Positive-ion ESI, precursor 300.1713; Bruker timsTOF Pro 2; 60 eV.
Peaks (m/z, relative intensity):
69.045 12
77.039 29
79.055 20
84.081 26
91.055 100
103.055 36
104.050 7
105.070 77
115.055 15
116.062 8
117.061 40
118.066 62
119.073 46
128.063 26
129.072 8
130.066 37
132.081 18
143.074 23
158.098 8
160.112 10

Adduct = [M+H]+
Candidate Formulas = C9H23ClFN7O (+1.2 ppm), C14H22FN3O3 (-1.7 ppm), C17H21N3O2 (+2.2 ppm), C10H26FN5S2 (+8.9 ppm); 22 CHNOPSFCl formulas within 10 ppm
Formula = C17H21N3O2
Precursor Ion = C17H22N3O2+
Smiles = CC1CN(C(=O)C(C)n2ccnc2)CC(c2ccccc2)O1
Name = 2-(1H-imidazol-1-yl)-1-(2-methyl-6-phenylmorpholin-4-yl)propan-1-one
